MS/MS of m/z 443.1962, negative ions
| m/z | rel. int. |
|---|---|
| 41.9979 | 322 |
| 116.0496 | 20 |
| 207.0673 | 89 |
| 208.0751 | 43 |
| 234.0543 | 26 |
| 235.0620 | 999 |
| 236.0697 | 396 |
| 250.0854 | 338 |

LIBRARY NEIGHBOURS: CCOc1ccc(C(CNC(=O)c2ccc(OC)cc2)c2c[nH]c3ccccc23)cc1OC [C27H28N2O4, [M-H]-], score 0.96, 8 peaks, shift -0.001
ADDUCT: [M-H]-
NEUTRAL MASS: 444.2049
FORMULA: C27H28N2O4
SMILES: c1ccc(OC)c(C(=O)NCC(c2ccc(OCC)c(OC)c2)c2c[nH]c3ccccc23)c1
INSTRUMENT: Orbitrap ID-X
COLLISION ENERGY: NCE 60%
